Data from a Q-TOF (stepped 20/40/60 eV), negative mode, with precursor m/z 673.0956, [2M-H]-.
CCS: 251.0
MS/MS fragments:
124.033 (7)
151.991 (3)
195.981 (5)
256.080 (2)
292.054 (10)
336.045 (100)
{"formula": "C16H13ClFNO4", "fragments": "336.045 C16H12ClFNO4-, 292.054 C15H12ClFNO2-, 195.981 C8H3ClNO3-, 151.991 C7H3ClNO-", "rdbe": "10", "smiles": "COc1ccc(CC(=O)Nc2ccc(C(=O)O)c(Cl)c2)cc1F"}
